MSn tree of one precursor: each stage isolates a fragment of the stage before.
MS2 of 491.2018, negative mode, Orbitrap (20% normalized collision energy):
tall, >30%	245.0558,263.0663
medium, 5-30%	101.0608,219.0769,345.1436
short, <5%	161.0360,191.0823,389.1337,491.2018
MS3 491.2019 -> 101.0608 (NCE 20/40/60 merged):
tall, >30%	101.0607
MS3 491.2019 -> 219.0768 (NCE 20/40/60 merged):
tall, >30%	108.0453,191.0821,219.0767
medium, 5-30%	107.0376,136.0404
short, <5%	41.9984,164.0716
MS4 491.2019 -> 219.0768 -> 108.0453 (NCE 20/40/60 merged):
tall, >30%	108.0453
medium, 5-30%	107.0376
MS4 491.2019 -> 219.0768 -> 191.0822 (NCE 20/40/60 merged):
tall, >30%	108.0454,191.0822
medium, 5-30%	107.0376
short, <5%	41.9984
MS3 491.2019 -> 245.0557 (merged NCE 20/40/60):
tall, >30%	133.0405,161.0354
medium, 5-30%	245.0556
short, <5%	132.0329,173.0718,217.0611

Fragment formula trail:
C24H31N2O9- -(C19H22N2O7)-> C5H9O2-
C24H31N2O9- -(C13H20O6)-> C11H11N2O3- -(C5H5NO2)-> C6H6NO-
C24H31N2O9- -(C13H20O6)-> C11H11N2O3- -(CO)-> C10H11N2O2-
C24H31N2O9- -(C12H22O5)-> C12H9N2O4-
adduct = [M-H]-
formula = C24H32N2O9
class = Benzoic acids and derivatives
smiles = CC=C(NC(=O)c1cccc(NC=O)c1O)C(=O)OC(C)C(OC(=O)C(C)CC)C(CC)C(=O)O
